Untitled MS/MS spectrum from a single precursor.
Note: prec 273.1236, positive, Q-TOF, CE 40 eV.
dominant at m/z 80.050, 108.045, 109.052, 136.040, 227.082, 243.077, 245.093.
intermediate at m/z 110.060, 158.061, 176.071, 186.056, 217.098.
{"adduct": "[M+H]+", "neutral_mass": "272.1161", "precursor_ion": "C15H17N2O3+", "fragments": "243.077 C13H11N2O3+; 136.040 C7H6NO2+; 109.052 C6H7NO+; 108.045 C6H6NO+; 80.050 C5H6N+", "formula": "C15H16N2O3", "rdbe": "9", "smiles": "CCOc1cccc(NC(=O)c2ccn(C)c(=O)c2)c1"}
